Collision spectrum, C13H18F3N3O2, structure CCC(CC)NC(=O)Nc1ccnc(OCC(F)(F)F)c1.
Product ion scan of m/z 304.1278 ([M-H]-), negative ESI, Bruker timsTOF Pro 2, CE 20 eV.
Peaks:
```
pk 151.0314 130 C7H4FN2O-
pk 171.0377 132 C7H5F2N2O-
pk 191.0437 999 C7H6F3N2O-
pk 191.1268 21
pk 304.1295 54 C13H17F3N3O2-
```
